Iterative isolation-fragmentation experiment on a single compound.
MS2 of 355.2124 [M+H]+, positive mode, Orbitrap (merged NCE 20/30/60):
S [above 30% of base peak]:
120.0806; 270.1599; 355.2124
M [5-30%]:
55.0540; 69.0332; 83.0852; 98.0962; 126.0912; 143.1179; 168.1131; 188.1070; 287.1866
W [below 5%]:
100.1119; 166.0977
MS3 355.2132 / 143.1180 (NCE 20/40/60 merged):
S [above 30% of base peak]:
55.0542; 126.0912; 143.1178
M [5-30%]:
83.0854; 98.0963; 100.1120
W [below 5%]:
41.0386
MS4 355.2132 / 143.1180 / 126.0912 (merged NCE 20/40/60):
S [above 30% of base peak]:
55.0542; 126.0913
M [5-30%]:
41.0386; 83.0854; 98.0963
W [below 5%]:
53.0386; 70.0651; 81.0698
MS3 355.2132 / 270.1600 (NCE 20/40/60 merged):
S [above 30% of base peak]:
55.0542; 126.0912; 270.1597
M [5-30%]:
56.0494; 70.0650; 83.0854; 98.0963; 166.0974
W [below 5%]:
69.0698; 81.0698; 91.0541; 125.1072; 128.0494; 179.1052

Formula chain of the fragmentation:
C20H27N4O2+, minus C4H7NO gives C16H20N3O+
Formula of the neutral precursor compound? C20H26N4O2. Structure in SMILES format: C1CCCCN(c2nnc(C(Cc3ccccc3)NC(=O)C3CC3)o2)C1.
